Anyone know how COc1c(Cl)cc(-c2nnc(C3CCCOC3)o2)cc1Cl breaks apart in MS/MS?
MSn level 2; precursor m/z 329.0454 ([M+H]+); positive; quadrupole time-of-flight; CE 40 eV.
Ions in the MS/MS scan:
TALL, >30% at m/z 201.9788; 202.9681; 200.9750; 216.9932 [C8H7Cl2N2O+].
MEDIUM, 5-30% at m/z 329.0469 [C14H15Cl2N2O3+]; 186.9589; 296.0118 [C13H10Cl2N2O2+]; 271.0044 [C11H9Cl2N2O2+]; 311.0352 [C14H13Cl2N2O2+]; 299.0352 [C13H13Cl2N2O2+]; 85.0657 [C5H9O+]; 71.0499 [C4H7O+]; 111.0003 [C6H4Cl+]; 95.0498; 244.9886 [C9H7Cl2N2O2+]; 67.0550 [C5H7+].
CCS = 176.3
